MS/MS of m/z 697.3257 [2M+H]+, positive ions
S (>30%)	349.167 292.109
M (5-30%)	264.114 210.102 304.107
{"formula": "C20H20N4O2", "smiles": "CCN1CC(C(=O)Nc2cccc(-c3nc4ccccc4[nH]3)c2)CC1=O", "instrument": "Bruker timsTOF Pro 2", "collision_energy": "60 eV", "ccs": "248.7"}
